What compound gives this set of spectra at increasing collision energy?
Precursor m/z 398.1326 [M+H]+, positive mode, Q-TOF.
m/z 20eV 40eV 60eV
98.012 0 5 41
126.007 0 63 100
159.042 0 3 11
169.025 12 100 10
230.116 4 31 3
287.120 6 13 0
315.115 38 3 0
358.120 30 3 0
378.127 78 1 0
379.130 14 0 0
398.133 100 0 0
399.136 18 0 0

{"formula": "C18H18F3N3O4", "name": "5-methoxy-6-{3-[3-(trifluoromethyl)phenyl]piperidine-1-carbonyl}-1,2,3,4-tetrahydropyrimidine-2,4-dione", "smiles": "COc1c(C(=O)N2CCCC(c3cccc(C(F)(F)F)c3)C2)[nH]c(=O)[nH]c1=O"}
